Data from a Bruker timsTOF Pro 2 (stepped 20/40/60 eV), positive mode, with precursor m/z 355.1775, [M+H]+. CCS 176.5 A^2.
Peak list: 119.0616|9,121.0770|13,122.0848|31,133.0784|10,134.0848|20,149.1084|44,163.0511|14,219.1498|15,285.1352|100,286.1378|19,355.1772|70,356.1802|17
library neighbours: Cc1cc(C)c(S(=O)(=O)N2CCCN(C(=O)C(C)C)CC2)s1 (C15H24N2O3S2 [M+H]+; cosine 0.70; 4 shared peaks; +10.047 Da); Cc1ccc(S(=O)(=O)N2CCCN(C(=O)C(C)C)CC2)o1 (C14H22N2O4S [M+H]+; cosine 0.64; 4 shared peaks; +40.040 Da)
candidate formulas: C19H22N4O3 (+2.9 ppm), C14H28FN2O5P (-5.0 ppm), C16H24ClFN6 (-9.3 ppm), C18H27ClF4 (-9.9 ppm); 52 CHNOPSFCl formulas within 10 ppm
formula: C19H22N4O3
groups: amide; aniline nitrogen; benzene ring; pyridine
smiles: Cc1ccc(NC(=O)C(C)C)cc1NCCn1c(=O)oc2cccnc21
